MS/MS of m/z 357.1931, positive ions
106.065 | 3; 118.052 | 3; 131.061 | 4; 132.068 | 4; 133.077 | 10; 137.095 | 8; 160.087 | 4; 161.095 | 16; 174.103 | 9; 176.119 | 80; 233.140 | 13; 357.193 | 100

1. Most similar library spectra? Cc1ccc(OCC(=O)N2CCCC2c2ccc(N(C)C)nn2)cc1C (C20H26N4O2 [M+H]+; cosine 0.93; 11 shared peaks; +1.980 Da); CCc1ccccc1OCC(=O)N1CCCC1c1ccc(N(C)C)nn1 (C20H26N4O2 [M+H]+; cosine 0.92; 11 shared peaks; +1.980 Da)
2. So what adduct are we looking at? [M+H]+
3. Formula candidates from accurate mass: C17H29N2O4P (-1.9 ppm), C19H24N4O3 (+2.8 ppm), C14H30F2N4S2 (-6.1 ppm), C17H34Cl2O3 (-7.5 ppm); 49 CHNOPSFCl formulas within 10 ppm
4. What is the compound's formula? C19H24N4O3
5. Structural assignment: COc1ccccc1OCC(=O)N1CCCC1c1ccc(N(C)C)nn1
6. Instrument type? Bruker timsTOF Pro 2
7. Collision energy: 20/40/60 eV combined
8. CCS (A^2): 262.3
